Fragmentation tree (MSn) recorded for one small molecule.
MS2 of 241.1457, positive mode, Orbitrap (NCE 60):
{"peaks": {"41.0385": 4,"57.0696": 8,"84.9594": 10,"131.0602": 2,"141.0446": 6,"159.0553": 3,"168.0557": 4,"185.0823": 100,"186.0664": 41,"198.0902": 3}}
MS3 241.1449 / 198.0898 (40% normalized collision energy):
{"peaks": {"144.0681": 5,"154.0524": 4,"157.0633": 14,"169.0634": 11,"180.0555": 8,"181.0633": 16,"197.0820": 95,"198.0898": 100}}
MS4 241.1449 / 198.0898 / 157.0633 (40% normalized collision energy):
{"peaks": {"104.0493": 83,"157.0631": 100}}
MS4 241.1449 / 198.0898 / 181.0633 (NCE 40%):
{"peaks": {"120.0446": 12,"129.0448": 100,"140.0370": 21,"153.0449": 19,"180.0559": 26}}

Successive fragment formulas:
C14H17N4+, minus C3H7 gives C11H10N4+, minus C2H3N gives C9H7N3+
C14H17N4+, minus C3H7 gives C11H10N4+, minus H3N gives C11H7N3+
The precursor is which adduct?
[M+H]+
So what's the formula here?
C14H16N4
Proposed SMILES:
CC(C)Cn1cnc2c(N)nc3ccccc3c21
What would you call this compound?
Imiquimod
